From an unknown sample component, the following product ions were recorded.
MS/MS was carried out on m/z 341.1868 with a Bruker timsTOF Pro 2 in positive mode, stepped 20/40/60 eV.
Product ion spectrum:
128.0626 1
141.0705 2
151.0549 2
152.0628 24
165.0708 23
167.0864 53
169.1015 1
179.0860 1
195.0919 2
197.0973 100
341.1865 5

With [M+H]+ as the ion type, we get M = 341.1868 - 1.0073 = 340.1795.
Tolerance 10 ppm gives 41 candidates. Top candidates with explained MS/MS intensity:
C20H24N2O3 +2.4 ppm, 99%
C10H22F2N8O3 +3.6 ppm, 89%
C25H24O -9.4 ppm, 99%
The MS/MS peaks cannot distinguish C20H24N2O3 from C25H24O. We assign C20H24N2O3 (+2.4 ppm error, RDBE 10).
Fragment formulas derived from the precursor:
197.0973 C14H13O+, loss of C6H12N2O2
167.0864 C13H11+, loss of C7H14N2O3
165.0708 C13H9+, loss of C7H16N2O3
152.0628 C12H8+, loss of C8H17N2O3
Cleavage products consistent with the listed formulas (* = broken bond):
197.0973 *Cc1ccc(-c2ccccc2)cc1OC
167.0864 *Cc1ccc(-c2ccccc2)cc1*
165.0708 *Cc1ccc(-c2ccccc2)cc1*
152.0628 *c1ccc(-c2ccccc2)cc1*
The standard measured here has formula C20H24N2O3 and structure O=C(N)C1CC(OC)CN1Cc1ccc(-c2ccccc2)cc1OC.
